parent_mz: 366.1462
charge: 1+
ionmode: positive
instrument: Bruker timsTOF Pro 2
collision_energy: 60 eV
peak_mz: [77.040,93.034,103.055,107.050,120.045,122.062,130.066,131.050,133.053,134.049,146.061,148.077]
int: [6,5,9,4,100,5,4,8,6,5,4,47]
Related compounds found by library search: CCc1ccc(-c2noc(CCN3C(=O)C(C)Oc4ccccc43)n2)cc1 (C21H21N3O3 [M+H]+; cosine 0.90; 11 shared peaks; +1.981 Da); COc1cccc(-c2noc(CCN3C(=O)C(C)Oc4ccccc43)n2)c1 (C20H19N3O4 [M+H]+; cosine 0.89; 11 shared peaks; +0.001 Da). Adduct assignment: [M+H]+. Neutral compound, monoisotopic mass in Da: 365.1376. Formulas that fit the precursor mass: C20H19N3O4 (+3.7 ppm), C12H26F2NO7P (-7.0 ppm), C19H22F2NO2P (+9.0 ppm); 85 CHNOPSFCl formulas within 10 ppm. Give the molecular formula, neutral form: C20H19N3O4. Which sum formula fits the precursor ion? C20H20N3O4+. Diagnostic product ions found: 77.040 = phenyl. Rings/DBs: 13. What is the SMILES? COc1ccccc1-c1noc(CCN2C(=O)C(C)Oc3ccccc32)n1.
